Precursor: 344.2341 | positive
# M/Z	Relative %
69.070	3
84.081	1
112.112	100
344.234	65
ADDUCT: [M+H]+
CANDIDATE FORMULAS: C12H31ClFN7O (+1.6 ppm), C20H29N3O2 (+2.5 ppm), C13H26FN9O (+7.0 ppm); 20 CHNOPSFCl formulas within 10 ppm
FORMULA: C20H29N3O2
FRAGMENTS: 112.112 C7H14N+, 69.070 C5H9+
SMILES: C1CC(C(=O)Nc2ccccc2)CCN1C(=O)CN1CCCC(C)C1
INSTRUMENT: Bruker timsTOF Pro 2
COLLISION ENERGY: stepped 20/40/60 eV
CCS: 180.2
